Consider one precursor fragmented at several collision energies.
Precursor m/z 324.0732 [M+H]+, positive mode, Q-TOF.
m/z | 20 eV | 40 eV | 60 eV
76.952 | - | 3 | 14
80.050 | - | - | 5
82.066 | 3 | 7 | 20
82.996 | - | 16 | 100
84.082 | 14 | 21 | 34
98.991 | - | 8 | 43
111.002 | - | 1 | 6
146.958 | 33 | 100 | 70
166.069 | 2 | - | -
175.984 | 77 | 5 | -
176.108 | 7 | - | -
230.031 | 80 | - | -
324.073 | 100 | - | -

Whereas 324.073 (C15H18NO3S2+) is the most intense fragment under gentle conditions, 82.996 (C4H3S+) prevails under harsh ones.
Molecular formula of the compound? C15H17NO3S2. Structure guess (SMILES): O=S(=O)(c1ccsc1)N1CCC(Oc2ccccc2)CC1.
